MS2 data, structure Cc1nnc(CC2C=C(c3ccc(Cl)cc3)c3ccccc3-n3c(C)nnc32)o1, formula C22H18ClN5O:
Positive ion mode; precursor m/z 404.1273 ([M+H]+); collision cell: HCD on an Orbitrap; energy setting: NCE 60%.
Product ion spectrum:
strong (>30%): 171.0793 307.0878
medium (5-30%): 72.0443 74.0964 100.0757 194.9999 265.0531 306.0800 [C18H13ClN3+]
